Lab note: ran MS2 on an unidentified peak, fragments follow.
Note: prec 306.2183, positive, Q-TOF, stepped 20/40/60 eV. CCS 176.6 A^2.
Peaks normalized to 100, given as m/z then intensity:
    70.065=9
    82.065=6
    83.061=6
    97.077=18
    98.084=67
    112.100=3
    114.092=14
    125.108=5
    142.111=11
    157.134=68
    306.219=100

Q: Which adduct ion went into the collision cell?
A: [M+H]+
Q: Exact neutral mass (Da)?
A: 305.2103
Q: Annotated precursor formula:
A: C17H28N3O2+
Q: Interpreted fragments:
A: 157.134 C8H17N2O+; 142.111 C7H14N2O+; 114.092 C6H12NO+; 98.084 C5H10N2+; 97.077 C5H9N2+
Q: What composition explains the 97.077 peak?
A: C5H9N2+
Q: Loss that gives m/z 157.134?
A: C9H11NO
Q: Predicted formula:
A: C17H27N3O2
Q: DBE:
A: 6
Q: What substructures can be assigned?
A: amide; methoxy; tertiary amine; benzene ring; piperazine
Q: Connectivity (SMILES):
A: COCCN1CCN(CC(=O)Nc2cccc(C)c2C)CC1
Q: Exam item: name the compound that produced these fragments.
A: N-(2,3-dimethylphenyl)-2-[4-(2-methoxyethyl)piperazin-1-yl]acetamide
